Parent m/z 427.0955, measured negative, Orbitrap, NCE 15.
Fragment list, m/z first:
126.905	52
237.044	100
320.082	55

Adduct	[M+Cl]-
Neutral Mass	392.1267
Formula	C16H20N6O4S
Precursor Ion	C16H20ClN6O4S-
Fragments	320.082 C13H14N5O3S-
